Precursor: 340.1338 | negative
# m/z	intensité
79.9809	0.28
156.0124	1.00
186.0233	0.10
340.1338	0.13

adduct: [M-H]-
formula: C15H23N3O4S
class: Benzenoids > Benzene and substituted derivatives > Benzenesulfonamides
smiles: C(NC(=O)c1cc(S(N)(=O)=O)ccc1OC)C1CCCN1CC
name: Levosulpiride
instrument: Orbitrap ID-X
collision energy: NCE 30%
